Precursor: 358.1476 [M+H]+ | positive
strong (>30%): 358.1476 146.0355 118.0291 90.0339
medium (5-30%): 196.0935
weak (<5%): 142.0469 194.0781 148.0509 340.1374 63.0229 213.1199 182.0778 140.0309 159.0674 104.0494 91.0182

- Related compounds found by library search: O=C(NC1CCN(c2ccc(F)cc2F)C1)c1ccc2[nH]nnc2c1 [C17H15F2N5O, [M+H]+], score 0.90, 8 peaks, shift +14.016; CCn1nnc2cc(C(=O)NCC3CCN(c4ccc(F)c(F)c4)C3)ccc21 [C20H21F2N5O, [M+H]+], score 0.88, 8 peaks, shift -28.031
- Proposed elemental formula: C18H17F2N5O
- Which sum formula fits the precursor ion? C18H18F2N5O+
- Can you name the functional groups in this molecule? amide; aniline nitrogen; benzene ring; pyrrolidine; aryl fluoride
- Putative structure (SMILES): O=C(NCC1CCN(c2ccc(F)c(F)c2)C1)c1ccc2[nH]nnc2c1
- Instrument: Bruker timsTOF Pro 2
- Which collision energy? 20/40/60 eV combined
- Collision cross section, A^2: 185.4
